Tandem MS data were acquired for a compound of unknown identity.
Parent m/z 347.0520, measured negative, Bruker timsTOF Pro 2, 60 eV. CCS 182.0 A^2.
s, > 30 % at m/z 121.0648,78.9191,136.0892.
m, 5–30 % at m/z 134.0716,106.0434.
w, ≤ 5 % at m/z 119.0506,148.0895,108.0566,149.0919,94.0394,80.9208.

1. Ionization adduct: [M-H]-
2. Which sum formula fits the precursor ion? C15H16BrN4O-
3. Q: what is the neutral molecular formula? C15H17BrN4O
4. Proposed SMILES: Cc1nc(C2CCN(C(=O)c3ccc(Br)cc3)CC2)n[nH]1
